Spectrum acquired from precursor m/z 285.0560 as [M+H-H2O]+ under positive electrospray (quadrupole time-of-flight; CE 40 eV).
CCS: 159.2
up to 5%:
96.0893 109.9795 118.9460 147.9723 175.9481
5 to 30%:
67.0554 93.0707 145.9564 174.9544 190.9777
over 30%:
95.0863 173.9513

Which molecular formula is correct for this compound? C13H16Cl2N2O2
Propose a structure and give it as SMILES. O=C(NCC1(O)CCCCC1)c1c(Cl)cncc1Cl
